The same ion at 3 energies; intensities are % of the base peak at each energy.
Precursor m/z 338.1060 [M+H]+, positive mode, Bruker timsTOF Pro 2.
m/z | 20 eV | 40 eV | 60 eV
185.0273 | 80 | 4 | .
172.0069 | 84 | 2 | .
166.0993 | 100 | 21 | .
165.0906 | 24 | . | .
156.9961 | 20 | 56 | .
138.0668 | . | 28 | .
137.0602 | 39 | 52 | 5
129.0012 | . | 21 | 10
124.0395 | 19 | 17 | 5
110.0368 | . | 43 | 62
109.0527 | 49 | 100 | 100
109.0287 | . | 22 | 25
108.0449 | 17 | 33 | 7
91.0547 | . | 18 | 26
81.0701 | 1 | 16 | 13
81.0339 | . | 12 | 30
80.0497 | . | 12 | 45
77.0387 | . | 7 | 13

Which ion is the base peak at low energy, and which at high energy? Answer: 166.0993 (C10H14O2+) and 109.0527 (C6H7NO+), respectively.
1. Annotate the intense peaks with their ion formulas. 185.0273 C8H9O3S+, 172.0069 C6H6NO3S+, 166.0993 C10H14O2+, 165.0906 C10H13O2+, 156.9961 C6H5O3S+, 138.0668 C8H10O2+, 137.0602 C8H9O2+, 109.0527 C6H7NO+
2. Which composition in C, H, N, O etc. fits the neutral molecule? C16H19NO5S
3. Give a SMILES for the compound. CCOc1ccc(OCC)c(S(=O)(=O)Nc2cccc(O)c2)c1
